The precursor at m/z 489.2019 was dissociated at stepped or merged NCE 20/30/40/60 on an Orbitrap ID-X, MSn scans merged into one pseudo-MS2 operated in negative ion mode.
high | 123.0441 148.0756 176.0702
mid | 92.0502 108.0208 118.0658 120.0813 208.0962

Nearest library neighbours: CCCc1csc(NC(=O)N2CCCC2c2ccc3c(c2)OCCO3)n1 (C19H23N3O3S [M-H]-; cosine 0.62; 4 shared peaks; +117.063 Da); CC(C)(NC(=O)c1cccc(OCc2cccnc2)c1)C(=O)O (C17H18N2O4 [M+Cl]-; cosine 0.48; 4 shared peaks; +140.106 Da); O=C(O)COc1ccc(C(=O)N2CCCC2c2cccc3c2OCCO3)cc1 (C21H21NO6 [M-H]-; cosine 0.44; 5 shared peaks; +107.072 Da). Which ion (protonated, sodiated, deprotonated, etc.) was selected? [M+HCOO]-. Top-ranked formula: C27H28N2O4. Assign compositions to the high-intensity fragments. 208.0962 C11H14NO3-, 176.0702 C10H10NO2-, 148.0756 C9H10NO-, 123.0441 C7H7O2-, 118.0658 C8H8N-, 108.0208 C6H4O2-. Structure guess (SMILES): CCN(C(=O)COc1ccccc1OC)C(c1ccc(OC)cc1)c1c[nH]c2ccccc12.
